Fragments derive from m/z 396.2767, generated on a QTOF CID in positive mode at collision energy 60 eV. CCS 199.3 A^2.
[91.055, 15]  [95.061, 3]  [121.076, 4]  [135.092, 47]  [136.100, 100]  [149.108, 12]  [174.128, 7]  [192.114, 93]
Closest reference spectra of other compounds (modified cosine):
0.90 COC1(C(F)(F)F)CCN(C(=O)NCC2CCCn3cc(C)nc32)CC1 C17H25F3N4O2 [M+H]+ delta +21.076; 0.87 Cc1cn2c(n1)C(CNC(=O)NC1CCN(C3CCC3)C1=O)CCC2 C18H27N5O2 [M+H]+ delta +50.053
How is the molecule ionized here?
[M+H]+
Q: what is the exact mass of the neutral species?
395.2685
Q: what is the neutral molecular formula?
C23H33N5O
Fingerprint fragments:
91.055 = benzyl/tropylium
Any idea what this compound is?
1-(1-benzylpiperidin-3-yl)-1-methyl-3-({2-methyl-5H,6H,7H,8H-imidazo[1,2-a]pyridin-8-yl}methyl)urea
Any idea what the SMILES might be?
Cc1cn2c(n1)C(CNC(=O)N(C)C1CCCN(Cc3ccccc3)C1)CCC2
